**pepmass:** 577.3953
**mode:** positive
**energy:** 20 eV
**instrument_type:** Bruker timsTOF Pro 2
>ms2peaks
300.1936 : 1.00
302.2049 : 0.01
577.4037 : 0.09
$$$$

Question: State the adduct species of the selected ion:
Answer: [2M+Na]+
Question: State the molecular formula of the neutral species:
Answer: C17H27NO2
Question: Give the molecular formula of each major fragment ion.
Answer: 300.1936 C17H27NNaO2+
